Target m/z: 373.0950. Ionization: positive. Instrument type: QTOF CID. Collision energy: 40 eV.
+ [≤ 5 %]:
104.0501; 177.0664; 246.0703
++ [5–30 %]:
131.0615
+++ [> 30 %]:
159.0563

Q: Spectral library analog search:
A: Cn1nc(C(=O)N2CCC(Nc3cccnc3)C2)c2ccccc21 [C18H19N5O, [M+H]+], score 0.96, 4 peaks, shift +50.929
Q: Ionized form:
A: [M+H]+
Q: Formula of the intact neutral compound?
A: C15H15F3N4O2S
Q: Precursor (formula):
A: C15H16F3N4O2S+
Q: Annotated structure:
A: Cc1ccn2cc(C(=O)N3CSCC3C(=O)NCC(F)(F)F)nc2c1
Q: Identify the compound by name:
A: 3-{7-methylimidazo[1,2-a]pyridine-2-carbonyl}-N-(2,2,2-trifluoroethyl)-1,3-thiazolidine-4-carboxamide
